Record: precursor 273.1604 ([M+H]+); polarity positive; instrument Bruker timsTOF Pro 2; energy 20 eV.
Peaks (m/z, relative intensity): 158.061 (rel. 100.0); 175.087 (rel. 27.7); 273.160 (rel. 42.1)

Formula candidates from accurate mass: C8H22ClFN6O (+1.3 ppm), C16H20N2O2 (+2.4 ppm), C15H25ClO2 (-4.4 ppm), C13H24ClF3 (+4.6 ppm), C9H17FN8O (+8.0 ppm); 13 CHNOPSFCl formulas within 10 ppm
Best-fit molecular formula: C16H20N2O2
What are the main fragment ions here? 175.087 C10H11N2O+, 158.061 C10H8NO+
2D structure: OCC1(NCc2cc3ccccc3nc2O)CCCC1
